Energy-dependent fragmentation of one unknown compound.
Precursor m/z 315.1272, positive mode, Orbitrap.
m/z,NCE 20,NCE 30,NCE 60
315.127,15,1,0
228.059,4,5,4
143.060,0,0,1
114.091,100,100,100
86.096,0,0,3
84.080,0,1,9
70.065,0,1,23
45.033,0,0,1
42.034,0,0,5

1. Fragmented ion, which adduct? [M+H]+
2. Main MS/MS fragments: 114.091 C6H12NO+, 70.065 C4H8N+
3. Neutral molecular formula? C16H18N4OS
4. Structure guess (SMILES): c1ccc2c(c1)ccc1nnc(SCCN3CCOCC3)n12
